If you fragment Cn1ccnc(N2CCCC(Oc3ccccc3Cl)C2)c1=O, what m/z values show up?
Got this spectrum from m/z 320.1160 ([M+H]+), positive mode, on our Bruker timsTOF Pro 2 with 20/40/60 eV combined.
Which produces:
80.0495 68 C5H6N+
83.0616 57 C4H7N2+
95.0605 41
109.0401 53 C5H5N2O+
111.0557 82 C5H7N2O+
126.0671 51 C5H8N3O+
138.0668 185 C6H8N3O+
150.0667 88 C7H8N3O+
152.0823 75 C7H10N3O+
164.0826 891 C8H10N3O+
178.0979 46 C9H12N3O+
192.1138 999 C10H14N3O+
206.0632 69
320.1164 551 C16H19ClN3O2+
CCS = 166.8
